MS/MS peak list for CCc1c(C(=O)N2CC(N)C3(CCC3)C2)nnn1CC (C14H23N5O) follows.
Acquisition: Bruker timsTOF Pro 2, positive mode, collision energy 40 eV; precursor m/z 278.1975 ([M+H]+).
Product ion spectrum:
m/z = 77.039, ab = 165; m/z = 79.055, ab = 312; m/z = 81.070, ab = 549;
m/z = 84.081, ab = 1000; m/z = 91.054, ab = 305; m/z = 93.070, ab = 244;
m/z = 96.044, ab = 87; m/z = 96.081, ab = 209; m/z = 110.097, ab = 873;
m/z = 120.081, ab = 297; m/z = 124.076, ab = 140; m/z = 153.103, ab = 87
